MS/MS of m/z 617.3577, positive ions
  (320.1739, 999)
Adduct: [2M+Na]+
Formula: C18H23N3O
Instrument: Bruker timsTOF Pro 2
Collision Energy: 20 eV
Ccs: 243.3
